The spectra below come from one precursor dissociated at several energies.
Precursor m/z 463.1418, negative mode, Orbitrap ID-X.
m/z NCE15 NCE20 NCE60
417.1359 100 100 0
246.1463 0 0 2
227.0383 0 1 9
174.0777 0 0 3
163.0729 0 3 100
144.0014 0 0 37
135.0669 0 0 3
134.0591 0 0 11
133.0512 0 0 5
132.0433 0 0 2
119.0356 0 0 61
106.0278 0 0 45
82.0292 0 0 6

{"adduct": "[M+HCOO]-", "formula": "C18H20ClFN8O", "smiles": "CCn1nnc2c(N3CCN(CC(=O)Nc4ccc(F)c(Cl)c4)CC3)ncnc21"}
